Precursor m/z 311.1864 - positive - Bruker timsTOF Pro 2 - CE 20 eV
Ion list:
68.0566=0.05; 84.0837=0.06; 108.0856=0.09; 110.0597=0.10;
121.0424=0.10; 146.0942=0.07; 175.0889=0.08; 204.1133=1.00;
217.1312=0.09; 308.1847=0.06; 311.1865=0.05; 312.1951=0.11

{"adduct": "[M+H]+", "precursor_ion": "C18H23N4O+", "fragments": "204.1133 C11H14N3O+, 175.0889 C10H11N2O+, 110.0597 C6H8NO+", "formula": "C18H22N4O", "rdbe": "10", "groups": "aniline nitrogen, urea, benzene ring, pyridine, piperidine", "smiles": "CN(c1ccccc1)C1CCN(C(=O)Nc2ccncc2)CC1"}
